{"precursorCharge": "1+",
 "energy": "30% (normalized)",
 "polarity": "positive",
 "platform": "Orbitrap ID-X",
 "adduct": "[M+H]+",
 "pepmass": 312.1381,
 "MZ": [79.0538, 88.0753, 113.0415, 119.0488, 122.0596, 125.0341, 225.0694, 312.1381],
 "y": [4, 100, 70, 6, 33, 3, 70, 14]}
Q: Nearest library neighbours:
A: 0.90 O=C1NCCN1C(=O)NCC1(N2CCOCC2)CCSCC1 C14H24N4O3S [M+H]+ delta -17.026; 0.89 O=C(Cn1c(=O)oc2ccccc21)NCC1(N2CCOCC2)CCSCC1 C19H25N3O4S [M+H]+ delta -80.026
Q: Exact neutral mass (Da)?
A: 311.1304
Q: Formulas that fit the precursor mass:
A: C14H18F5NO (-0.1 ppm), C12H15F2N7O (+0.7 ppm), C14H21N3O3S (+1.5 ppm), C14H19ClFN5 (-1.5 ppm), C13H26ClNO3S (-4.4 ppm); 20 CHNOPSFCl formulas within 5 ppm
Q: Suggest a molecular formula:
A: C14H21N3O3S
Q: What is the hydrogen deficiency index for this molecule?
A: 6
Q: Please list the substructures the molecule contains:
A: amide, tertiary amine, thioether, morpholine
Q: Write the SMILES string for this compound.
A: O=C(NCC1(N2CCOCC2)CCSCC1)c1ccno1
